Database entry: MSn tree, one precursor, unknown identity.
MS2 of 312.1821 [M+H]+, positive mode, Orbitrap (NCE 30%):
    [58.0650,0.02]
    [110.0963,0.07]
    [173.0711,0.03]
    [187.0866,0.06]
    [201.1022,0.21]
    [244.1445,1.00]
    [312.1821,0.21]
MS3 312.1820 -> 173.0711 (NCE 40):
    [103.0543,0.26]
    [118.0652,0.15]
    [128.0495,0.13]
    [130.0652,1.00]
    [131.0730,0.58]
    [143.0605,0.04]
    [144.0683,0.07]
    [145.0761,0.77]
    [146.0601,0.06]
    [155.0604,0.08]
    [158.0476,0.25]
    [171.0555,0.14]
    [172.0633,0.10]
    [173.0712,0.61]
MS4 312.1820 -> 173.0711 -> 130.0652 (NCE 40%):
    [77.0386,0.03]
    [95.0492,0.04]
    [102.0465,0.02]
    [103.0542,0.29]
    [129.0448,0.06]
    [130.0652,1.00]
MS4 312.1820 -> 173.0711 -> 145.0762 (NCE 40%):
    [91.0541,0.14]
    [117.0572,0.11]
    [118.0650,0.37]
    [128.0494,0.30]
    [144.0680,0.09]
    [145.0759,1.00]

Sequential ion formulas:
C17H22N5O+ -(C7H13N3)-> C10H9N2O+ -(CHNO)-> C9H8N+
C17H22N5O+ -(C7H13N3)-> C10H9N2O+ -(CO)-> C9H9N2+
{"formula": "C17H21N5O", "smiles": "O=c1[nH]c2ccccc2n1C1CCN(CCn2cccn2)CC1"}
